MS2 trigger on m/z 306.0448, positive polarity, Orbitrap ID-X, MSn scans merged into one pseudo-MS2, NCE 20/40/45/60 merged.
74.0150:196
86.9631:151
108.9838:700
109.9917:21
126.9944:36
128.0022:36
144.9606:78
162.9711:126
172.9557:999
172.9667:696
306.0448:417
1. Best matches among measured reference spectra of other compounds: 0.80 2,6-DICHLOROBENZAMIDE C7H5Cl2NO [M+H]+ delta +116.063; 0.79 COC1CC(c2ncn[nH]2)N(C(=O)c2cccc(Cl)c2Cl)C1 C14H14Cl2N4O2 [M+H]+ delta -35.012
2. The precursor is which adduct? [M+H]+
3. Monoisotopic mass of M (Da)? 305.0374
4. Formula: C16H13Cl2NO
5. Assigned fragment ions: 172.9557 C7H3Cl2O+; 144.9606 C6H3Cl2+; 108.9838 C6H2Cl+; 74.0150 C6H2+
6. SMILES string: c1(Cl)ccc(C(=O)N2c3ccccc3CC2C)cc1Cl
